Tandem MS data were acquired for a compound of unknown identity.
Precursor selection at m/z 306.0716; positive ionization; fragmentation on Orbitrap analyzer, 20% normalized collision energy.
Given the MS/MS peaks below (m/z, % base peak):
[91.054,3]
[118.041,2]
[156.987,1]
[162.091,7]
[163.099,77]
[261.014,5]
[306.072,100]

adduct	[M+H]+
neutral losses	C2H7N (dimethylamine or ethylamine) to 261.014
formula	C16H16ClNOS
groups	amide; thioether; benzene ring; aryl chloride
name	4-{[(4-chlorophenyl)sulfanyl]methyl}-N-ethylbenzamide
smiles	CCNC(=O)c1ccc(CSc2ccc(Cl)cc2)cc1
